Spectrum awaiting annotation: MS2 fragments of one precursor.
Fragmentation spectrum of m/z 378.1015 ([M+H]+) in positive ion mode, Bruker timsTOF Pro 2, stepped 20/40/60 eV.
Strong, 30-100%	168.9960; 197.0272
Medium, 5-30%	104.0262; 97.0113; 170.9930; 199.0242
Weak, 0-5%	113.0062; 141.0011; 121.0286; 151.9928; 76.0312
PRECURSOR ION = C18H20NO6S+
FORMULA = C18H19NO6S
GROUPS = ester, amide, methoxy, benzene ring
SMILES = CCS(=O)(=O)c1ccccc1C(=O)Nc1cccc(OCC(=O)OC)c1
